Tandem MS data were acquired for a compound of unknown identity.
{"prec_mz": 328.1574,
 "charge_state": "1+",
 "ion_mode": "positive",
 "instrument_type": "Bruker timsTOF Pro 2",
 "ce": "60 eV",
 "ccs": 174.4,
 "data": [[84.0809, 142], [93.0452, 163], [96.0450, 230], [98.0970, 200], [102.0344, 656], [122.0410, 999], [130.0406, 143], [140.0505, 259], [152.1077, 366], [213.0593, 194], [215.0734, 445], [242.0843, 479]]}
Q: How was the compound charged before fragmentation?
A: [M+H]+
Q: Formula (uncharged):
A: C17H18FN5O
Q: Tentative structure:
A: CC1(O)CCN(c2ccc3nnc(-c4ccccc4F)n3n2)CC1
Q: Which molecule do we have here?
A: 1-[3-(2-fluorophenyl)-[1,2,4]triazolo[4,3-b]pyridazin-6-yl]-4-methylpiperidin-4-ol
